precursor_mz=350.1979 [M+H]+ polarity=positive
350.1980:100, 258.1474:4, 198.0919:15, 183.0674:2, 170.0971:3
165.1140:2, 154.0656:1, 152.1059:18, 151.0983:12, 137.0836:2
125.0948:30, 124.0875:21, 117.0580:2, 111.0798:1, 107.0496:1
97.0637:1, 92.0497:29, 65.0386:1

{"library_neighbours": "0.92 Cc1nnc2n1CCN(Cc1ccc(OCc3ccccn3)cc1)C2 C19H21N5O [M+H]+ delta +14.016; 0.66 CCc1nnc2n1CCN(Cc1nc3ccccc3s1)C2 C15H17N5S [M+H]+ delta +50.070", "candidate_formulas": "C20H23N5O (+1.0 ppm), C17H24FN5O2 (-2.2 ppm), C14H27F4NO4 (+8.6 ppm); 31 CHNOPSFCl formulas within 10 ppm", "formula": "C20H23N5O", "fragments": "258.1474 C14H18N4O+, 198.0919 C13H12NO+, 151.0983 C7H11N4+, 124.0875 C6H10N3+, 92.0497 C6H6N+", "smiles": "CCc1nnc2n1CCN(Cc1ccc(OCc3ccccn3)cc1)C2", "instrument": "Bruker timsTOF Pro 2", "collision_energy": "stepped 20/40/60 eV", "ccs": "172.8"}
